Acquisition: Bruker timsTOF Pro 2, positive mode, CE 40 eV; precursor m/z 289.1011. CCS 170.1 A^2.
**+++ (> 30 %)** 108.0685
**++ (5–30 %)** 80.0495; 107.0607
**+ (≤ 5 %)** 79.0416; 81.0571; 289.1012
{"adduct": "[M+H]+", "formula": "C15H16N2O2S", "smiles": "Cc1ccncc1NS(=O)(=O)c1ccc2c(c1)CCC2"}
